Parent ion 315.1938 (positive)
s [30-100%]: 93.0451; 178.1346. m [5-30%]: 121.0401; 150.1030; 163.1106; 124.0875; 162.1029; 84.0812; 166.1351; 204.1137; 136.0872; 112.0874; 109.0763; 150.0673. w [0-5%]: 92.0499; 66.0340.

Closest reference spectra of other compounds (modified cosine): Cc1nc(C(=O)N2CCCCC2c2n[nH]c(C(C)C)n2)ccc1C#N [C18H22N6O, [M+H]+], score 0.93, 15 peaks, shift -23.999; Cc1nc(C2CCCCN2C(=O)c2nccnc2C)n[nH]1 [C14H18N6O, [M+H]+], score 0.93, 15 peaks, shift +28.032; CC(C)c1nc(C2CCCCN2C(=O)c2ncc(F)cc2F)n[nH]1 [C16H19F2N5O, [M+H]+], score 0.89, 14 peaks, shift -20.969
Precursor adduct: [M+H]+
Enter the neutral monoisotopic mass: 314.1855
State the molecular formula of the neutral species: C16H22N6O
Proposed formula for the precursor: C16H23N6O+
Compound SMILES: Cc1nccnc1C(=O)N1CCCCC1c1n[nH]c(C(C)C)n1
Which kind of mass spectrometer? Bruker timsTOF Pro 2
Energy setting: 40 eV
CCS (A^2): 174.8
